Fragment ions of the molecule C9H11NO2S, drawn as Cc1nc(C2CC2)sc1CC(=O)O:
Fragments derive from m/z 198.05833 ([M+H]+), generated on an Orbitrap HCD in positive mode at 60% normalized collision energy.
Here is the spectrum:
**intense (>30%)** 70.99461,85.01025,138.03690 [C7H8NS+],152.05228 [C8H10NS+],153.06021 [C8H11NS+]
**moderate (5-30%)** 44.97918,68.04918,125.02917 [C6H7NS+]
